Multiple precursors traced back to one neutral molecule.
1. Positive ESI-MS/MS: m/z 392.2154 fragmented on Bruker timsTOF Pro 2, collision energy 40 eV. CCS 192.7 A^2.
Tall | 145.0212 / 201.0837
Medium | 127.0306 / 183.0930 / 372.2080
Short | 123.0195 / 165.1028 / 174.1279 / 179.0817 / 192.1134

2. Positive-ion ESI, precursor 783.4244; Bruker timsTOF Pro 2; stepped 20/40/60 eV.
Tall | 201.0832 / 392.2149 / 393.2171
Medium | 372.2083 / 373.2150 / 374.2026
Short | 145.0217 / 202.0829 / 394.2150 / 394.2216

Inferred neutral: 391.2081 from 392.2154 as [M+H]+, 391.2086 from 783.4244 as [2M+H]+
Formula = C21H27F2N3O2
Fragments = from the [2M+H]+ precursor, 392.2149 C21H28F2N3O2+, 372.2083 C21H27FN3O2+, 201.0832 C9H11F2N2O+
Smiles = CC(C)Cn1ncc(C(=O)N2CCC(c3ccccc3)C(CO)C2)c1C(F)F
Name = [(3R,4R)-1-[5-(difluoromethyl)-1-(2-methylpropyl)-1H-pyrazole-4-carbonyl]-4-phenylpiperidin-3-yl]methanol
